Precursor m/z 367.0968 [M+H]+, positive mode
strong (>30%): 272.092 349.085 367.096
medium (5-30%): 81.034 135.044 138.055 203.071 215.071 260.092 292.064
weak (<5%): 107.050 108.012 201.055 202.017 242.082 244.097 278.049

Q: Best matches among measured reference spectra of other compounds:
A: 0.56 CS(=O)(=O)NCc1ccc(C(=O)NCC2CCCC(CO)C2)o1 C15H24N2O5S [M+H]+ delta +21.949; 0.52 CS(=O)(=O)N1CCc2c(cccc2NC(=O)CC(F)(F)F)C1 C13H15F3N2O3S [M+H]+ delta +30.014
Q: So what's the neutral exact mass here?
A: 366.0886
Q: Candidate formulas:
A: C24H14O4 (+0.9 ppm), C22H16F2OS (+1.5 ppm), C16H18N2O6S (+2.6 ppm), C14H20F6S2 (-4.2 ppm), C11H22ClF2N2O5P (-7.6 ppm); 148 CHNOPSFCl formulas within 10 ppm
Q: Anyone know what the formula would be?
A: C16H18N2O6S
Q: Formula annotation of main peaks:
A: 349.085 C16H17N2O5S+, 292.064 C14H14NO4S+, 272.092 C15H14NO4+, 260.092 C14H14NO4+, 244.097 C14H14NO3+, 138.055 C7H8NO2+, 135.044 C8H7O2+, 81.034 C5H5O+
Q: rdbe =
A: 9
Q: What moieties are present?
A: carboxylic acid, amide, sulfonamide, benzene ring, furan
Q: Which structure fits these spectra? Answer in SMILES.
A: CN(Cc1ccc(C(=O)O)cc1)C(=O)c1ccc(CNS(C)(=O)=O)o1
Q: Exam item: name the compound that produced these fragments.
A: 4-({1-[5-(methanesulfonamidomethyl)furan-2-yl]-N-methylformamido}methyl)benzoic acid
Q: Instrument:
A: Bruker timsTOF Pro 2
Q: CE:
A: 20 eV
Q: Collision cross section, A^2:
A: 185.8
